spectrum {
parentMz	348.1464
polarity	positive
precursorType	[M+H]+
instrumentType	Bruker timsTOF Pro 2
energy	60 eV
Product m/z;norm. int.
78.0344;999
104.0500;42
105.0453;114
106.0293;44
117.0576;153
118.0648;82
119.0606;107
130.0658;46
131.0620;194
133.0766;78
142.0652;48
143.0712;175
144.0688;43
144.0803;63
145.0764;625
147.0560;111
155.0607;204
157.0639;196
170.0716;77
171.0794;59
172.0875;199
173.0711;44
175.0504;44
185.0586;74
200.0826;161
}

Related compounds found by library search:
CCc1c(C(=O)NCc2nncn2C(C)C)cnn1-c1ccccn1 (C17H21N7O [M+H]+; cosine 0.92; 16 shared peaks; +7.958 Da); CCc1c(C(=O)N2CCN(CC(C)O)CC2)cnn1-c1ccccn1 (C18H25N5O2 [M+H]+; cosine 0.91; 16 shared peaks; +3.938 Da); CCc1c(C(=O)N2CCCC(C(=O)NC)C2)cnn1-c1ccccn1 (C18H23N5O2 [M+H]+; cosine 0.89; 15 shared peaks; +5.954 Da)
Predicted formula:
C19H17N5O2
From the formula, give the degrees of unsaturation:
14
Proposed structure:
c1ccnc(-n2ncc(C(=O)Nc3ccc4nc(C)oc4c3)c2CC)c1
